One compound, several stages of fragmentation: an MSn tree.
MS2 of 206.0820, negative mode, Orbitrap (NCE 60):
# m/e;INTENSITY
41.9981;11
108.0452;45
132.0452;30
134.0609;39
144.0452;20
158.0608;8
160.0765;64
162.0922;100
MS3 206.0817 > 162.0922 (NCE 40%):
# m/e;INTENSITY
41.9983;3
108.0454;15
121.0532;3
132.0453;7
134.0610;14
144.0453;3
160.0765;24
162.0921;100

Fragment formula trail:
C11H12NO3- -(CO2)-> C10H12NO-
Adduct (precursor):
[M-H]-
State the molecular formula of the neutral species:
C11H13NO3
2D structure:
O=C(O)c1cc2c([nH]c1=O)CCCCC2
